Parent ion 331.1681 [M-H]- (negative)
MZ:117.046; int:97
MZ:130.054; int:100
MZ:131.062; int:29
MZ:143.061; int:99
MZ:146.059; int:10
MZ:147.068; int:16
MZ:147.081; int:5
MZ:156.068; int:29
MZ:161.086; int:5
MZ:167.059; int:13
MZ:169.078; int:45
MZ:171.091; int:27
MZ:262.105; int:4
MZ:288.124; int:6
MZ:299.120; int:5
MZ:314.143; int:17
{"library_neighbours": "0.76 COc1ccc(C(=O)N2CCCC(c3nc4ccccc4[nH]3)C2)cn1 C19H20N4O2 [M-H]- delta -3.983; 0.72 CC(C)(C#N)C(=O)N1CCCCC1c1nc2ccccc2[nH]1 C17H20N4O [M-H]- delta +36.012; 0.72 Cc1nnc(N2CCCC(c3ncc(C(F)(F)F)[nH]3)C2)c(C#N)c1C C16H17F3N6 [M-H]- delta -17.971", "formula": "C19H20N6", "precursor_ion": "C19H19N6-", "fragments": "314.143 C19H16N5-, 171.091 C11H11N2-, 169.078 C11H9N2-, 156.068 C10H8N2-, 143.061 C9H7N2-, 131.062 C8H7N2-, 130.054 C8H6N2-, 117.046 C7H5N2-", "smiles": "Cc1nnc(N2CCCC(c3nc4ccccc4[nH]3)C2)c(C#N)c1C", "instrument": "Bruker timsTOF Pro 2", "collision_energy": "60 eV", "ccs": "172.1"}
